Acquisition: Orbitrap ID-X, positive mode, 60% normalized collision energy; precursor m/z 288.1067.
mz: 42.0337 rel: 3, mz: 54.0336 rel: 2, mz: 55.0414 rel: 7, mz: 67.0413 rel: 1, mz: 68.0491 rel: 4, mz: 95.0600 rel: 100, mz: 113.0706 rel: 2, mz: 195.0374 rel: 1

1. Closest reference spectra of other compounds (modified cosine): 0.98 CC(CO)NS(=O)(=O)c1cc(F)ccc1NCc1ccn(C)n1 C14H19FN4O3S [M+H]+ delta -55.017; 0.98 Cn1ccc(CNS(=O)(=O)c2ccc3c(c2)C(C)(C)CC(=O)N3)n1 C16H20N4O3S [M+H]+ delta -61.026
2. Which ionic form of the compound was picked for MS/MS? [M+H]+
3. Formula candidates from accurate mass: C11H12F3N5O (+0.1 ppm), C9H17N7S2 (+2.6 ppm), C12H17NO7 (-3.8 ppm); 16 CHNOPSFCl formulas within 5 ppm
4. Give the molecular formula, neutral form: C11H12F3N5O
5. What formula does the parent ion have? C11H13F3N5O+
6. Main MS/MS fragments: 95.0600 C5H7N2+; 42.0337 C2H4N+
7. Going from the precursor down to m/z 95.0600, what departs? C6H6F3N3O
8. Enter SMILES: c1cn(C)nc1CNC(=O)c1cc(C(F)(F)F)n(C)n1
